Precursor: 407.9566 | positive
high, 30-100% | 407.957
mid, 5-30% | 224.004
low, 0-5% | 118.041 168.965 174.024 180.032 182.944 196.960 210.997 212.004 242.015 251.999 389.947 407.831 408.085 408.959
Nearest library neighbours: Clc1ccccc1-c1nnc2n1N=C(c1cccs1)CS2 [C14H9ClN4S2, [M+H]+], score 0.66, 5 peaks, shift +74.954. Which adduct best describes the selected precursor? [M+H]+. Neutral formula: C16H11BrClN3OS. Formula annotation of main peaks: 224.004 C9H7ClN3S+, 182.944 C7H4BrO+. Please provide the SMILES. c1(Cl)ccccc1-c1nc(SCC(=O)c2ccc(Br)cc2)n[nH]1. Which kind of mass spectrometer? Orbitrap ID-X. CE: 20% (normalized).
